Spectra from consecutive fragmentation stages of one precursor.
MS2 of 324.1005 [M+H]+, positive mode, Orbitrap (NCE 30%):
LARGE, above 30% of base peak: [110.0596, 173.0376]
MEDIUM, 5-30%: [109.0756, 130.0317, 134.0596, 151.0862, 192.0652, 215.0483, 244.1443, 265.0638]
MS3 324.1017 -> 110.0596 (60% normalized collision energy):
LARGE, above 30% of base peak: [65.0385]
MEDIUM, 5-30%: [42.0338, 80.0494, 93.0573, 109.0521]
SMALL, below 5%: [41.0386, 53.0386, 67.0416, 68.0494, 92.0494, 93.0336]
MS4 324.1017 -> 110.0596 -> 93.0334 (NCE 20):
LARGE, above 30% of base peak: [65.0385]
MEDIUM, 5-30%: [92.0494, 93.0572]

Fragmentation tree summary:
C14H18N3O4S+ -(C8H10N2O3S)-> C6H8NO+ -(H3N)-> C6H5O+
- Chemical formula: C14H17N3O4S
- Structure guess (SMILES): C1(C)=NS(=O)(=O)NC(C)=C1CCC(=O)Nc1ccc(O)cc1
